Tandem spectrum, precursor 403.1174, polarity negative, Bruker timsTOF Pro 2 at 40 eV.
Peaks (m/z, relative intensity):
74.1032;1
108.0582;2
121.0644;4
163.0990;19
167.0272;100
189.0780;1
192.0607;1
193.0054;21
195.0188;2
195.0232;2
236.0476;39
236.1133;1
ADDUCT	[M+HCOO]-
FORMULA	C18H19ClN4O2
GROUPS	amide; benzene ring; aryl chloride
SMILES	O=C(C1CCOc2ccc(Cl)cc21)N1CCn2c(nnc2C2CC2)C1
